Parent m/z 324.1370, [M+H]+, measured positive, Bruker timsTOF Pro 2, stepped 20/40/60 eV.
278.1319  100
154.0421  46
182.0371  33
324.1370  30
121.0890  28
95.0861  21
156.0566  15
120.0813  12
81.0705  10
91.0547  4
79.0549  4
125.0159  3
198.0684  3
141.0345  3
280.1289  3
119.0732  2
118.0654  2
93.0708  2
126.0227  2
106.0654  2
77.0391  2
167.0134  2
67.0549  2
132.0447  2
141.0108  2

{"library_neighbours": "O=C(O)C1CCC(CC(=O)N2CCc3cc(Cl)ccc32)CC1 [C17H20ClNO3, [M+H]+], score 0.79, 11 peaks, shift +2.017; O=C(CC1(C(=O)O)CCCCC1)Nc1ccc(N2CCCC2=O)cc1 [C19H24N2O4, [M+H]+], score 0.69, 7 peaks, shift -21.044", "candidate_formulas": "C13H23FNO5P (-0.2 ppm), C13H15F2N7O (-2.8 ppm), C17H22ClNO3 (+2.8 ppm), C13H20F3N3OS (+5.6 ppm), C12H22ClF4NO2 (+6.8 ppm); 42 CHNOPSFCl formulas within 10 ppm", "formula": "C17H22ClNO3", "precursor_ion": "C17H23ClNO3+", "fragments": "278.1319 C16H21ClNO+; 182.0371 C9H9ClNO+; 156.0566 C8H11ClN+; 154.0421 C8H9ClN+; 121.0890 C8H11N+; 120.0813 C8H10N+; 95.0861 C7H11+; 81.0705 C6H9+", "smiles": "Cc1ccc(N(C)C(=O)CC2CCC(C(=O)O)CC2)cc1Cl", "name": "4-{[(3-chloro-4-methylphenyl)(methyl)carbamoyl]methyl}cyclohexane-1-carboxylic acid"}
